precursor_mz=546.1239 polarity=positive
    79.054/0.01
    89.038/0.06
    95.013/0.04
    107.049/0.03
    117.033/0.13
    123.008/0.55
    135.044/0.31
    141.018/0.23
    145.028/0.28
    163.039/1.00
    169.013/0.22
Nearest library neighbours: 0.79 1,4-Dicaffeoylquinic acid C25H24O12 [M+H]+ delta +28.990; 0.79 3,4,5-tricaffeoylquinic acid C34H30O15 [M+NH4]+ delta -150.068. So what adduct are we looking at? [M+NH4]+. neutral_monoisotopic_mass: 528.0904. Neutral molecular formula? C25H20O13. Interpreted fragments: 169.013 C7H5O5+; 163.039 C9H7O3+; 145.028 C9H5O2+; 141.018 C6H5O4+; 135.044 C8H7O2+; 123.008 C6H3O3+; 117.033 C8H5O+; 89.038 C7H5+. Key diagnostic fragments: 163.039 = caffeoyl acylium. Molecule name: (2S,3R,4R)-3,4-bis[[(E)-3-(3,4-dihydroxyphenyl)prop-2-enoyl]oxy]-3,4-dihydro-2H-pyran-2,6-dicarboxylic acid. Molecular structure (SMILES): O=C(C=Cc1ccc(O)c(O)c1)OC1C=C(C(=O)O)OC(C(=O)O)C1OC(=O)C=Cc1ccc(O)c(O)c1. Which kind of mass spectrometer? Orbitrap ID-X. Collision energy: 60% (normalized).
